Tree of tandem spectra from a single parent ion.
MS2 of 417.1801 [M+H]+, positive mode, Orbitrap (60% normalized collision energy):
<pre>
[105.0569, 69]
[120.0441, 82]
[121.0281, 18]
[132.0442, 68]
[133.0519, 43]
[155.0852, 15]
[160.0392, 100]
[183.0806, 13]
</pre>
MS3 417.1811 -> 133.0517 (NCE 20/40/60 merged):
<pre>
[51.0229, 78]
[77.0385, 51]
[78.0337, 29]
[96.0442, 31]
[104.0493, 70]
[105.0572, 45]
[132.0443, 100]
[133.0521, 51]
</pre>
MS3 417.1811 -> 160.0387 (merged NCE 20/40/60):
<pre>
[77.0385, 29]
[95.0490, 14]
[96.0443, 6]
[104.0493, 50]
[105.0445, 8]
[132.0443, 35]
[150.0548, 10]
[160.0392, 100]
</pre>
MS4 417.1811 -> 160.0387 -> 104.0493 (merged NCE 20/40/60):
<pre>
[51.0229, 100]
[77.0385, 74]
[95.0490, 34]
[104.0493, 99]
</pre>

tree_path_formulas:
C25H25N2O4+ -(C17H18NO3)-> C8H7NO+
C25H25N2O4+ -(C16H19NO2)-> C9H6NO2+ -(C2O2)-> C7H6N+
Q: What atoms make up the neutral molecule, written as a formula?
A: C25H24N2O4
Q: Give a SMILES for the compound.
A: c1cc(OCC(=O)Nc2ccc(C(=O)N3CCOCC3)cc2)ccc1-c1ccccc1
